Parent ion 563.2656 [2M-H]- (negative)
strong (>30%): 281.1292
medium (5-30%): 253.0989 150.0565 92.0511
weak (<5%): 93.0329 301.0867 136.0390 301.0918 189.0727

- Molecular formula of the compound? C17H18N2O2
- Major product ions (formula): 281.1292 C17H17N2O2-, 253.0989 C15H13N2O2-, 150.0565 C8H8NO2-, 93.0329 C6H5O-, 92.0511 C6H6N-
- Tentative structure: O=C(c1cccc(O)c1)N1CCC(Nc2ccccc2)C1
- Name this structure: 3-[3-(phenylamino)pyrrolidine-1-carbonyl]phenol
- MS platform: Bruker timsTOF Pro 2
- CE: 60 eV
- Collision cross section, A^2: 227.7
